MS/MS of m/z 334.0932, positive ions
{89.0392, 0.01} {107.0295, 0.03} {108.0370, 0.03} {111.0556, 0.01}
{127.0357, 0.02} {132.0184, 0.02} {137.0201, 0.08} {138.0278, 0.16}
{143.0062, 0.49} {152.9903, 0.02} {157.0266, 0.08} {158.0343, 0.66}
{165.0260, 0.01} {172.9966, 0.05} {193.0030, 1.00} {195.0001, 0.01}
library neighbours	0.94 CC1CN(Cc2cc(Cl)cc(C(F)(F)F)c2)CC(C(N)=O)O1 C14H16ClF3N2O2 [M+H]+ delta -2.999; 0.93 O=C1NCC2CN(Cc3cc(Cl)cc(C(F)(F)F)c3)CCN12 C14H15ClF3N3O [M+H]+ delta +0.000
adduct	[M+H]+
candidate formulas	C14H15ClF3N3O (+1.0 ppm), C14H20FNO3S2 (-2.8 ppm), C11H17Cl2N7O (-3.7 ppm), C13H19NO7S (-6.9 ppm), C9H16ClN9OS (-8.4 ppm); 72 CHNOPSFCl formulas within 10 ppm
formula	C14H15ClF3N3O
groups	tertiary amine, urea, benzene ring, piperazine, trifluoromethyl, aryl chloride
smiles	O=C1NCC2CN(Cc3ccc(Cl)c(C(F)(F)F)c3)CCN12
instrument	Bruker timsTOF Pro 2
collision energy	60 eV
ccs	176.4
